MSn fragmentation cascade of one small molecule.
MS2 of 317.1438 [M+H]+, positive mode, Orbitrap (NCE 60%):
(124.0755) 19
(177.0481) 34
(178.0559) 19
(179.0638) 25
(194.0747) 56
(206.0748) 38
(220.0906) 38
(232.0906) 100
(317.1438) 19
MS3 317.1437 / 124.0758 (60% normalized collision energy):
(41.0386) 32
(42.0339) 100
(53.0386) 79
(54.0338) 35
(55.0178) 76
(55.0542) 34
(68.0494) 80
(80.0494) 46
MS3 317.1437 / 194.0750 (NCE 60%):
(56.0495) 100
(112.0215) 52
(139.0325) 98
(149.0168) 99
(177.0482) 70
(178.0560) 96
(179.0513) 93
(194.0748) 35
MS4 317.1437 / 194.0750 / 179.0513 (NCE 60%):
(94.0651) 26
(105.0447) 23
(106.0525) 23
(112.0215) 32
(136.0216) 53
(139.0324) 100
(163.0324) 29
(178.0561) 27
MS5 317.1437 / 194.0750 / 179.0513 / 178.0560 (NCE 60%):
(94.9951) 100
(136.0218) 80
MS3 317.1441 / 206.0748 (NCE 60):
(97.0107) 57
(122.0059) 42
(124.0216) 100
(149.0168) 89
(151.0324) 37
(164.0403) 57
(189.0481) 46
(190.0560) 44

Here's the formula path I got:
C16H21N4OS+, minus C9H11N3S gives C7H10NO+
C16H21N4OS+, minus C7H9NO gives C9H12N3S+, minus CH3 gives C8H9N3S+
C16H21N4OS+, minus C6H9NO gives C10H12N3S+
Which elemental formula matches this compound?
C16H20N4OS
Name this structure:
2-{2-ethyl-7-methylthieno[3,2-d]pyrimidin-4-yl}-octahydropyrrolo[1,2-a]pyrazin-6-one
Structure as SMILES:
CCc1nc(N2CCN3C(=O)CCC3C2)c2scc(C)c2n1
